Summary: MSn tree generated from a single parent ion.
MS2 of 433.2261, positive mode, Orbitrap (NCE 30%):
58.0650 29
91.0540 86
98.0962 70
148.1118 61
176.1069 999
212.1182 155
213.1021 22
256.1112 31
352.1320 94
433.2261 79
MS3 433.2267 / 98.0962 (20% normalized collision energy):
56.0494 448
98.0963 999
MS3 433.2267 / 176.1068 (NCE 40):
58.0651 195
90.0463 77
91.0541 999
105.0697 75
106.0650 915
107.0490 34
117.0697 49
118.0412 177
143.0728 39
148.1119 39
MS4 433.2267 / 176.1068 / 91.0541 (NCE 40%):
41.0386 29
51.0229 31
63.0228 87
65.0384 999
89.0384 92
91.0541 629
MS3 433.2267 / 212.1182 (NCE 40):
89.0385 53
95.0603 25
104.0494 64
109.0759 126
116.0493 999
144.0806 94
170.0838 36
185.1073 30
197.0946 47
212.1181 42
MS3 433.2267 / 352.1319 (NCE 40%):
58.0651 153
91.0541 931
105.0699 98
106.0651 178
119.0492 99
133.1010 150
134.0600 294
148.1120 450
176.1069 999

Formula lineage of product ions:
C22H33N4O3S+, minus C16H21N3O3S gives C6H12N+
C22H33N4O3S+, minus C11H19N3O2S gives C11H14NO+, minus C4H7NO gives C7H7+
C22H33N4O3S+, minus C9H19NO3S gives C13H14N3+
{"adduct": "[M+H]+", "formula": "C22H32N4O3S", "smiles": "Cc1nn(Cc2ccc(C(=O)NC(C)C)cc2)c(C)c1S(=O)(=O)N1CCC(C)CC1", "name": "4-({3,5-DIMETHYL-4-[(4-METHYLPIPERIDIN-1-YL)SULFONYL]-1H-PYRAZOL-1-YL}METHYL)-N-(PROPAN-2-YL)BENZAMIDE"}
